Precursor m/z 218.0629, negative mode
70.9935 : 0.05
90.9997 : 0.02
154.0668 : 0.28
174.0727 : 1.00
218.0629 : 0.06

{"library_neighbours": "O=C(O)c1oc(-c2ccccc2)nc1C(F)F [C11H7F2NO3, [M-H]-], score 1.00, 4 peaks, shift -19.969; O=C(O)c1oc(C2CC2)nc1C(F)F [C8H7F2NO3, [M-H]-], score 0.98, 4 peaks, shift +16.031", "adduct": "[M-H]-", "formula": "C9H11F2NO3", "precursor_ion": "C9H10F2NO3-", "neutral_losses": "CO2 (carbon dioxide) to 174.0727", "smiles": "CC(C)(C)c1nc(C(F)F)c(C(=O)O)o1", "instrument": "Orbitrap ID-X", "collision_energy": "20% (normalized)"}
